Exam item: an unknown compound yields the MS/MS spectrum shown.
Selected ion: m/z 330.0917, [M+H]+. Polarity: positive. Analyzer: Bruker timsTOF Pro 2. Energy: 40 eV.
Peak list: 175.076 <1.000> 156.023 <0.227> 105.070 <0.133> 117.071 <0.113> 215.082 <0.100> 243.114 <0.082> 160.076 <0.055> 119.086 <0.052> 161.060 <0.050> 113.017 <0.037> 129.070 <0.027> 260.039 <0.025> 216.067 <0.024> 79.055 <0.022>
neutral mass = 329.0834
precursor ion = C16H16N3O3S+
fragments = 175.076 C11H11O2+, 161.060 C10H9O2+, 160.076 C10H10NO+, 156.023 C5H6N3OS+, 117.071 C9H9+
formula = C16H15N3O3S
rdbe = 11
groups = amide; benzene ring
smiles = CCc1nnc(NC(=O)c2cc(=O)c3cc(C)cc(C)c3o2)s1
